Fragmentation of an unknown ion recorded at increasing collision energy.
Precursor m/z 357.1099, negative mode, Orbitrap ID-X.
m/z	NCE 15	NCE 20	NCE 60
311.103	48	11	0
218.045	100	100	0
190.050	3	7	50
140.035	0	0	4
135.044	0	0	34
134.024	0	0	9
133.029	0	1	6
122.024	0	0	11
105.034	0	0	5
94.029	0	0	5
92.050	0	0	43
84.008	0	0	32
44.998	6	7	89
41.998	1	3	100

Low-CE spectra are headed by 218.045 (C11H8NO4-); high-CE spectra are headed by 41.998 (CNO-).
Q: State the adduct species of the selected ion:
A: [M+HCOO]-
Q: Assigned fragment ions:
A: 311.103 C17H15N2O4-; 218.045 C11H8NO4-; 190.050 C10H8NO3-; 135.044 C8H7O2-; 122.024 C6H4NO2-; 92.050 C6H6N-; 84.008 C3H2NO2-; 41.998 CNO-
Q: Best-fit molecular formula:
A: C17H16N2O4
Q: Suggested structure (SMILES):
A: O=C(NCC(O)c1ccc(-c2ccco2)o1)Nc1ccccc1
